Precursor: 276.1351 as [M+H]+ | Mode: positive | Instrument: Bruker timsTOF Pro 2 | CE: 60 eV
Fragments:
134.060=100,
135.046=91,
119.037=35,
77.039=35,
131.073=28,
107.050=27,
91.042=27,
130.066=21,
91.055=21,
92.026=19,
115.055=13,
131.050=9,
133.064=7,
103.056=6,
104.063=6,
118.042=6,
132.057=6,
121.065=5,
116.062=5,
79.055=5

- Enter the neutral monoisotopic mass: 275.1270
- Propose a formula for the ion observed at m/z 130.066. C9H8N+
- Which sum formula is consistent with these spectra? C14H17N3O3
- Unsaturation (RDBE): 8
- Present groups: methoxy; urea; benzene ring
- Elucidated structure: CNC(=O)NCCc1coc(-c2ccc(OC)cc2)n1
- Any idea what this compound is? 1-{2-[2-(4-methoxyphenyl)-1,3-oxazol-4-yl]ethyl}-3-methylurea
